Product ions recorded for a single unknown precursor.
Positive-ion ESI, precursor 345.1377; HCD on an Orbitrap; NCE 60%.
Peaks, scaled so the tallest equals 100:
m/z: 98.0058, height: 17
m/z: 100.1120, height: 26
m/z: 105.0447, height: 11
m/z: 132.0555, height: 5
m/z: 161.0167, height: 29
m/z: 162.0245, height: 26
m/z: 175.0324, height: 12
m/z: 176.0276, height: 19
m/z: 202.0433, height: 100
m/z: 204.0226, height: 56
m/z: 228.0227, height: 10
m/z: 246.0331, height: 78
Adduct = [M+H]+
Formula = C17H20N4O2S
Groups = amide; pyridine; piperidine
Smiles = CC(=O)Nc1c(-c2ccccn2)nsc1C(=O)N1CCC(C)CC1
Name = N-[5-(4-METHYLPIPERIDINE-1-CARBONYL)-3-(PYRIDIN-2-YL)-1,2-THIAZOL-4-YL]ACETAMIDE
